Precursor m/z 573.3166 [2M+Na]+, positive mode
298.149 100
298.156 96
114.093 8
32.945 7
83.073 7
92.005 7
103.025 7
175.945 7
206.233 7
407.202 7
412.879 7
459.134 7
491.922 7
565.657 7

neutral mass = 275.1634
formula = C15H21N3O2
fragments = 114.093 C6H12NO+, 83.073 C5H9N+
name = N-{[1-(1-hydroxycyclobutyl)cyclopropyl]methyl}-1H,4H,5H,6H-cyclopenta[c]pyrazole-3-carboxamide
smiles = O=C(NCC1(C2(O)CCC2)CC1)c1n[nH]c2c1CCC2
instrument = Bruker timsTOF Pro 2
collision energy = 20 eV
ccs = 241.2
